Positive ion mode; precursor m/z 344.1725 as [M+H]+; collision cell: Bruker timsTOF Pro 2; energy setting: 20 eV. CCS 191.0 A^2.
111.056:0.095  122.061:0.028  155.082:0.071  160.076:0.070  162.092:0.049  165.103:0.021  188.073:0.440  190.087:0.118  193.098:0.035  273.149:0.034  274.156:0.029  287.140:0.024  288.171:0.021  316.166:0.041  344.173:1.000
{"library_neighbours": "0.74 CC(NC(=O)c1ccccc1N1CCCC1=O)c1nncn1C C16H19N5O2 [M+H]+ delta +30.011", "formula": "C17H21N5O3", "precursor_ion": "C17H22N5O3+", "smiles": "C12CNCC1N(C(=O)c1nnn(-c3ccc(OC)cc3)c1C)CCO2"}
